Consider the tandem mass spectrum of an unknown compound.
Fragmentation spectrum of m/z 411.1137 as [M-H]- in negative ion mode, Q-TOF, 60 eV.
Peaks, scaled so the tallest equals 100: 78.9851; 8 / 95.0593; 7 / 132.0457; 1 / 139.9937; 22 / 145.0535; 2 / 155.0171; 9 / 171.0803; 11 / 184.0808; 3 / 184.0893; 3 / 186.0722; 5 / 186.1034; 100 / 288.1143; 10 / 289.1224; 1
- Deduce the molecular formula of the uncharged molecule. C20H20N4O4S
- What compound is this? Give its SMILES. Cc1cc(C)n(-c2cccc(NC(=O)c3ccc(S(=O)(=O)CC(N)=O)cc3)c2)n1
- Compound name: 4-(carbamoylmethanesulfonyl)-N-[3-(3,5-dimethyl-1H-pyrazol-1-yl)phenyl]benzamide
